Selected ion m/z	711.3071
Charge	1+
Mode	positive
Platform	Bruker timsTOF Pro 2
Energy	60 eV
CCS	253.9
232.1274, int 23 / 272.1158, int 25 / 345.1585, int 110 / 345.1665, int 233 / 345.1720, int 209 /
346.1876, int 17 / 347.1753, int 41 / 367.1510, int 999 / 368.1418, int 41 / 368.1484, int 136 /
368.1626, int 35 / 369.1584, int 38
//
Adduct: [2M+Na]+
Neutral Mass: 344.1597
Precursor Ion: C32H40N12NaO6+
Formula: C16H20N6O3
Rdbe: 10
Groups: nitrile, piperidine, pyrimidine
Smiles: CCc1nc(C2CCCN(c3c(C#N)c(=O)n(C)c(=O)n3C)C2)no1
